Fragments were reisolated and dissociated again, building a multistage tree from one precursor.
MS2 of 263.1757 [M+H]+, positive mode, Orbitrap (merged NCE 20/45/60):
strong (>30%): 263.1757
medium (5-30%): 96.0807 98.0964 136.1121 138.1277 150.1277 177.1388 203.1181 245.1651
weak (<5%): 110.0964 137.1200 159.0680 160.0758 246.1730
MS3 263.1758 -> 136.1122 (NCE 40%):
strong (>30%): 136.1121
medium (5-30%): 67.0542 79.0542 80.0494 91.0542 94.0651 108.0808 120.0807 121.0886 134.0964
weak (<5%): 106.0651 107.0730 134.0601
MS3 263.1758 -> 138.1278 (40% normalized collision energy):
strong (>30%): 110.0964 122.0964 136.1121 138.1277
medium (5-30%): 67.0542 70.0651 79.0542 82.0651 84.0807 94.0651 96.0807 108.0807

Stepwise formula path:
C15H23N2O2+ -(C6H9NO2)-> C9H14N+
C15H23N2O2+ -(C6H7NO2)-> C9H16N+
- Formula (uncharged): C15H22N2O2
- Can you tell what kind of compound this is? Alkaloids and derivatives > Lupin alkaloids > Matrine alkaloids
- SMILES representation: C12CCC[N+]3([O-])CCCC(CN4C(=O)C=CCC14)C23
- Assigned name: Oxysophocarpine
